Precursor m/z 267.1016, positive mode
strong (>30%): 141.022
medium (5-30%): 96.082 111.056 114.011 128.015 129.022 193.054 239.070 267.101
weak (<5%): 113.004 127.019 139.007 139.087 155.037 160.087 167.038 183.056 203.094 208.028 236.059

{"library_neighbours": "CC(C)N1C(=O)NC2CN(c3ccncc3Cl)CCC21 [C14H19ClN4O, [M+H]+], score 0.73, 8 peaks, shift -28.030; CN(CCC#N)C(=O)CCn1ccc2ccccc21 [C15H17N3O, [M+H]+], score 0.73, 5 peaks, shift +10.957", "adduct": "[M+H]+", "candidate_formulas": "C17H14O3 (+0.1 ppm), C12H15ClN4O (+3.3 ppm), C7H15ClF4N4 (+8.2 ppm); 28 CHNOPSFCl formulas within 10 ppm", "formula": "C12H15ClN4O", "fragments": "239.070 C10H12ClN4O+, 193.054 C10H10ClN2+, 141.022 C6H6ClN2+, 139.087 C7H11N2O+, 129.022 C5H6ClN2+, 114.011 C5H5ClN+, 111.056 C5H7N2O+, 96.082 C6H10N+", "smiles": "CN1C(=O)NC2CN(c3ccncc3Cl)CCC21", "name": "(3aR,7aS)-5-(3-chloropyridin-4-yl)-1-methyl-octahydro-1H-imidazo[4,5-c]pyridin-2-one", "instrument": "Bruker timsTOF Pro 2", "collision_energy": "40 eV", "ccs": "156.3"}
